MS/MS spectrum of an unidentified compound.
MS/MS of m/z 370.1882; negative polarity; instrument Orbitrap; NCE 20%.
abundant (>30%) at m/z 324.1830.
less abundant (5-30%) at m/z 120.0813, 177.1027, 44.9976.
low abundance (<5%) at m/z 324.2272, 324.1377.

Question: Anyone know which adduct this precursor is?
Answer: [M+HCOO]-
Question: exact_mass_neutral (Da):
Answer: 325.1903
Question: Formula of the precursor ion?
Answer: C19H24N5O3-
Question: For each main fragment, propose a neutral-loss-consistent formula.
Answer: 324.1830 C18H22N5O-; 177.1027 C10H13N2O-; 120.0813 C8H10N-
Question: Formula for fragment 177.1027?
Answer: C10H13N2O-
Question: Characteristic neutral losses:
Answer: CH2O2 (formic acid from the adduct) to 324.1830
Question: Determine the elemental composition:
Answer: C18H23N5O
Question: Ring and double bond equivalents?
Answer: 10
Question: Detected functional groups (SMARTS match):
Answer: urea; benzene ring
Question: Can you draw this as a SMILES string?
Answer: Cc1cc(C)cc(NC(=O)N(C)C2CN(c3ccc(C)nn3)C2)c1
